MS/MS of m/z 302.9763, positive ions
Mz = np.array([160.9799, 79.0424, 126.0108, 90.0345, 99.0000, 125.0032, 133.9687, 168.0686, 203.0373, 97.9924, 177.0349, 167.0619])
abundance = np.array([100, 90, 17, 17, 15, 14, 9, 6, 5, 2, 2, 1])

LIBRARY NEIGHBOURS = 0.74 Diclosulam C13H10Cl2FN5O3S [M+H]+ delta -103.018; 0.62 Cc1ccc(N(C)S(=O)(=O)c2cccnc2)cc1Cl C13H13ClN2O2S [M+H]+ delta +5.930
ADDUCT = [M+H]+
FORMULA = C11H8Cl2N2O2S
FRAGMENTS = 126.0108 C6H5ClN+; 90.0345 C6H4N+; 79.0424 C5H5N+
SMILES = S(=O)(=O)(Nc1cccc(Cl)c1Cl)c1cccnc1
INSTRUMENT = Bruker timsTOF Pro 2
COLLISION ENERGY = 60 eV
CCS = 160.1
